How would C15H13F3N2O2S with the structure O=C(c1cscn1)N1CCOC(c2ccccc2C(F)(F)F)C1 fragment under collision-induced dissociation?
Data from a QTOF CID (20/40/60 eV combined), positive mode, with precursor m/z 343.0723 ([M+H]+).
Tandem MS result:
83.9908 14
111.0019 6
111.9861 100
127.0549 3
128.0516 7
133.0454 4
147.0610 4
148.0566 16
154.0659 4
155.0282 66
156.0160 16
159.0425 3
165.0515 4
166.0484 3
172.0762 3
174.0724 10
194.0781 8
214.0846 33
325.0618 4
343.0733 63
